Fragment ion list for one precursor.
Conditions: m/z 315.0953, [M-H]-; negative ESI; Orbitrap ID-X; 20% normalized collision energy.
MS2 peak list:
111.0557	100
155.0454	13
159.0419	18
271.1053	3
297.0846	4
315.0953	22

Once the [M-H]- adduct is accounted for, M = 315.0953 + 1.0073 = 316.1026 Da.
Tolerance 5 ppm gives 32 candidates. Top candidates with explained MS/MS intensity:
C12H12N8O3 -2.1 ppm, 100%
C14H15F3N2O3 -2.8 ppm, 100%
C9H21N2O8P -3.1 ppm, 91%
The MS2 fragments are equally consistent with C14H15F3N2O3 and with C12H12N8O3; C14H15F3N2O3 is the formula (-2.8 ppm, RDBE 7).
Explained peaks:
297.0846 C14H12F3N2O2-, loss of water (H2O)
159.0419 C8H6F3-, loss of C6H8N2O3
155.0454 C6H7N2O3-, loss of C8H7F3
111.0557 C5H7N2O-, loss of C9H7F3O2
All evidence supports C14H15F3N2O3 with the connectivity O=C(O)CC1C(=O)NCCN1Cc1cccc(C(F)(F)F)c1.
